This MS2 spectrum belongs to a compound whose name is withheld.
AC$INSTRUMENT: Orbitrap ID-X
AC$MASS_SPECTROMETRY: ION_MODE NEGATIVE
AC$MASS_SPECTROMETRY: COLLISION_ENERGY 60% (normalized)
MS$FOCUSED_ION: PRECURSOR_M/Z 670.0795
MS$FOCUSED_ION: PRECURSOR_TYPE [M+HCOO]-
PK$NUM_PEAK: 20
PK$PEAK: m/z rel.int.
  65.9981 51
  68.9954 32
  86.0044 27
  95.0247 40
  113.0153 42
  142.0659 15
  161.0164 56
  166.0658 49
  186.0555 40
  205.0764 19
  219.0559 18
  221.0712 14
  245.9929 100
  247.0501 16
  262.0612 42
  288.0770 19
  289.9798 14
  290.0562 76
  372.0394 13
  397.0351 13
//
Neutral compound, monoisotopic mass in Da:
625.0815
Note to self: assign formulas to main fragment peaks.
166.0658 C12H8N-; 113.0153 C4H2FN2O-; 65.9981 C3NO-
What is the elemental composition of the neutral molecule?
C26H17ClF9N3O3
Molecular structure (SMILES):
O=C(CNC(=O)c1ccc(C2=NOC(c3cc(Cl)cc(C(F)(F)F)c3)(C(F)(F)F)C2)c2ccccc12)NCC(F)(F)F
What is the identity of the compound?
Afoxolaner
